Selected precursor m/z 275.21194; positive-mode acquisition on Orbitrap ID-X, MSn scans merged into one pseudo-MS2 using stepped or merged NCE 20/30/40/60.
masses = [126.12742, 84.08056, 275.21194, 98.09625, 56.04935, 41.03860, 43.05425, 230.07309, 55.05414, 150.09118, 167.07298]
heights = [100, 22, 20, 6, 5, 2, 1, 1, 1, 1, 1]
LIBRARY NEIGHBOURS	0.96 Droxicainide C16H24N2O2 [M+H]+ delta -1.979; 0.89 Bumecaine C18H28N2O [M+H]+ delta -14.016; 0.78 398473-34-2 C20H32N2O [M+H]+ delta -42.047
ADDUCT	[M+H]+
FORMULA	C17H26N2O
FRAGMENTS	126.12742 C8H16N+; 98.09625 C6H12N+; 84.08056 C5H10N+; 56.04935 C3H6N+
CLASS	Carboxylic acids and derivatives / Amino acids, peptides, and analogues
SMILES	CCCN1CCCCC1C(=O)Nc1c(C)cccc1C
NAME	Ropivacaine
